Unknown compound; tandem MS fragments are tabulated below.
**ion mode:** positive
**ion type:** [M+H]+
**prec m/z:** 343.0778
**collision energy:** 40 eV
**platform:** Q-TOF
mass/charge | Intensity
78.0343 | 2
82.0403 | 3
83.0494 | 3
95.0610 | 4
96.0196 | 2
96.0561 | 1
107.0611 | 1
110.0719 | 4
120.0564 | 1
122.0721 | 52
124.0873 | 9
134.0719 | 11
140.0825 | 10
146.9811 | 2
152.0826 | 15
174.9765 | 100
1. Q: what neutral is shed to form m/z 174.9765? C7H12N4O
2. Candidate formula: C14H13ClF2N4O2
3. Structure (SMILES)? O=C(NCC1CCOC1c1ncn[nH]1)c1ccc(F)c(Cl)c1F
